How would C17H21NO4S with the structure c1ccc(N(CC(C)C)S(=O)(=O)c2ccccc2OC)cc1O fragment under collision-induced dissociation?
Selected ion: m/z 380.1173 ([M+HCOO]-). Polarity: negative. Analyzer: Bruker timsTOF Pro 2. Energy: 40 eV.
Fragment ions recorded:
107.0507  18 <C7H7O->
120.0447  63 <C7H6NO->
162.0901  13 <C10H12NO->
171.0130  100 <C7H7O3S->
181.0511  15
238.1205  33
246.0238  31 <C12H8NO3S->
302.0857  33 <C16H16NO3S->
